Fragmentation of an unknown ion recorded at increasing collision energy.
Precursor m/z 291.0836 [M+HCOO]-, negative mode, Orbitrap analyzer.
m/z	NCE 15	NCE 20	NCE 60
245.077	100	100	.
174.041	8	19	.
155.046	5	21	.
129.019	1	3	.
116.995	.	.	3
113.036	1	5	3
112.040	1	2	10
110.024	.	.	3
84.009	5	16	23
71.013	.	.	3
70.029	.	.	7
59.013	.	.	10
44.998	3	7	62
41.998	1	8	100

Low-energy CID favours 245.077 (C9H13N2O6-), whereas high-energy CID favours 41.998 (CNO-).
{"formula": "C9H14N2O6", "class": "Organooxygen compounds / Carbohydrates and carbohydrate conjugates", "smiles": "O=C1CCN(C2OC(CO)C(O)C2O)C(=O)N1", "name": "5,6-Dihydrouridine"}
